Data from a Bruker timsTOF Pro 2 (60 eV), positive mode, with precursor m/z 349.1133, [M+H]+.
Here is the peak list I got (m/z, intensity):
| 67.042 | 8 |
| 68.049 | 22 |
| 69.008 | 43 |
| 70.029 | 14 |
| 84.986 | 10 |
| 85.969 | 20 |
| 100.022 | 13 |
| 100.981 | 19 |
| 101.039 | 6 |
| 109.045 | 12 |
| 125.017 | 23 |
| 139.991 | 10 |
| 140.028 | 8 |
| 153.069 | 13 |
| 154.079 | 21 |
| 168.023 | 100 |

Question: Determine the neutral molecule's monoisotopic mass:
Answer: 348.1056
Question: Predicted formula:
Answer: C16H17FN4O2S
Question: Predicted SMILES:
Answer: O=C(Nc1nnc(C2CC2)s1)N1CCOC(c2ccc(F)cc2)C1
